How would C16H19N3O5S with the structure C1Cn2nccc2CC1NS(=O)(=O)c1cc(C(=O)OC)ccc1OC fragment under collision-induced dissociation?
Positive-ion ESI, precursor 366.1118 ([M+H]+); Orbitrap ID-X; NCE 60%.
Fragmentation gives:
strong (>30%): 94.0648 [C6H8N+] 121.0757 [C7H9N2+]
medium (5-30%): 56.0493 [C3H6N+] 67.0539 80.0491 [C5H6N+] 81.0444 [C4H5N2+] 81.0569 91.0539 [C7H7+] 95.0489 95.0600 [C5H7N2+] 103.0175 [C7H3O+] 105.0332 [C7H5O+] 105.0444 [C6H5N2+] 109.0641 [C7H9O+] 119.0601 [C7H7N2+] 135.0438 [C8H7O2+] 135.0914 163.0499
weak (<5%): 53.0384 [C4H5+] 104.0491 [C7H6N+]
